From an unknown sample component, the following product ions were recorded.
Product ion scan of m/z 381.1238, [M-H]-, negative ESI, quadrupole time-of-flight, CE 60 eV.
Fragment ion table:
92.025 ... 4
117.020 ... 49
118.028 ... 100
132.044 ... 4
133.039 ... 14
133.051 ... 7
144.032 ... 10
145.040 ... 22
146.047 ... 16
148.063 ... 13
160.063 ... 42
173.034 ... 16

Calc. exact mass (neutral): 382.1309
Identify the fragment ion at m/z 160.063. C7H6N5-
Name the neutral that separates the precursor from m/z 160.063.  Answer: C12H12ClNO
Assigned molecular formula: C19H19ClN6O
Candidate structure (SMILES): CN(CC(=O)N1CC=C(c2ccccc2Cl)CC1)c1ncnc2nc[nH]c12
